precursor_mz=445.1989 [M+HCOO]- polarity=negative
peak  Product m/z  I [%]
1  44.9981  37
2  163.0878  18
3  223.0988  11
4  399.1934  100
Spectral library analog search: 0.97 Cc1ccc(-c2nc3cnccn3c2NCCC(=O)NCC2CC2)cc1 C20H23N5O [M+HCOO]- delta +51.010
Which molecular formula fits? C23H24N6O
Assign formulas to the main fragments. 399.1934 C23H23N6O-; 223.0988 C13H11N4-; 163.0878 C9H11N2O-
Which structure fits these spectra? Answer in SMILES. O=C(CCNc1c(-c2ccc(C)cc2)nc2cnccn12)NC(C)c1ccccn1
Instrument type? Orbitrap ID-X
CE: 20% (normalized)
